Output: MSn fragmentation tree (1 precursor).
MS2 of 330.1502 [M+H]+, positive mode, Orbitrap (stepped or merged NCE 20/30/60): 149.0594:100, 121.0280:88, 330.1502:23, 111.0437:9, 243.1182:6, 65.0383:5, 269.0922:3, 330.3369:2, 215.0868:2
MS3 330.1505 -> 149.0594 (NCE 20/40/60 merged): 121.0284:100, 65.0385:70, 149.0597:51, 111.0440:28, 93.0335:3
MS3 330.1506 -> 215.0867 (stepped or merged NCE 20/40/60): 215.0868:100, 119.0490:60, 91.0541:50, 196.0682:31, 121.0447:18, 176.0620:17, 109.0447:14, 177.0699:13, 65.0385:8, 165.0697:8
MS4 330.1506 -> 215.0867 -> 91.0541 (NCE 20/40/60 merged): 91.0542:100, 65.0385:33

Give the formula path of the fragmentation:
C19H21FNO3+ -(C10H12FNO)-> C9H9O2+
Which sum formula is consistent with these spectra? C19H20FNO3
Structure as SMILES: CCOc1ccc(C(=O)N2CCOC(c3cccc(F)c3)C2)cc1
